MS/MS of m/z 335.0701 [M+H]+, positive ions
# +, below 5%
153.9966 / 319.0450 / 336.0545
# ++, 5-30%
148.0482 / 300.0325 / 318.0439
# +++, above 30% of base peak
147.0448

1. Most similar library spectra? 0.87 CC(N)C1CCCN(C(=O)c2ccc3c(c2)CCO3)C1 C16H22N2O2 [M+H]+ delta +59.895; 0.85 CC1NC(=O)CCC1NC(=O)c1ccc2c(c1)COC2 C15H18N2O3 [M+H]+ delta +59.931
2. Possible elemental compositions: C12H16Cl2F4N2 (+0.5 ppm), C15H14N2O5S (+1.4 ppm), C8H9ClF2N10O (+3.2 ppm), C8H17ClF2N6S2 (+4.6 ppm), C15H11FN2O6 (+8.1 ppm); 100 CHNOPSFCl formulas within 10 ppm
3. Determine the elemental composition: C15H14N2O5S
4. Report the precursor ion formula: C15H15N2O5S+
5. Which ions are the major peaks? 318.0439 C15H12NO5S+; 300.0325 C15H10NO4S+; 147.0448 C9H7O2+
6. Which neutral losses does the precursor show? H3N (ammonia) to 318.0439
7. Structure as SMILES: NS(=O)(=O)c1ccc(O)c(NC(=O)c2ccc3c(c2)CCO3)c1
8. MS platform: Bruker timsTOF Pro 2
9. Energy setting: 20 eV
10. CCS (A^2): 181.5
